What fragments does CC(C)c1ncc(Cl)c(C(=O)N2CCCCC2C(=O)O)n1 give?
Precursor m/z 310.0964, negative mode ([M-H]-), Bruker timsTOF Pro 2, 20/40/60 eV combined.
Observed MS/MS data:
dominant (>30%):
155.0381 [C7H8ClN2-]
intermediate (5-30%):
202.1343 [C12H16N3-] / 238.1112 [C12H17ClN3-] / 310.0964 [C14H17ClN3O3-]
Collision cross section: 173.5
